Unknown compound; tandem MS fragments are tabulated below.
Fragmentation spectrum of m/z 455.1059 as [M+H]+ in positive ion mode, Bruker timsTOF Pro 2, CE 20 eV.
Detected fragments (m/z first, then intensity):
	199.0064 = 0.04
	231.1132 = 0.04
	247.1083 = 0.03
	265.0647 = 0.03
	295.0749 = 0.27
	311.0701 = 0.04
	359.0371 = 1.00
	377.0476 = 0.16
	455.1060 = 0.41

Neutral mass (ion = [M+H]+): 455.1059 - 1.0073 = 454.0986 Da.
The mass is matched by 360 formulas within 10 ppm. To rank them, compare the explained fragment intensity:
C26H18N2O4S -0.2 ppm, 100%
C24H12F2N6O2 -0.8 ppm, 100%
C18H22N4O6S2 +1.2 ppm, 100%
Equally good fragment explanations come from C18H22N4O6S2 and C26H18N2O4S. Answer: C18H22N4O6S2, with +1.2 ppm error and RDBE 10.
Assigned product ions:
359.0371 C13H15N2O6S2+, loss of C5H8N2
295.0749 C13H15N2O4S+, loss of C5H8N2O2S
199.0064 C8H7O4S+, loss of C10H16N4O2S
The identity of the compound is COc1cc(OC)c(S(=O)(=O)n2nc(C)cc2C)cc1S(=O)(=O)n1nc(C)cc1C, formula C18H22N4O6S2.
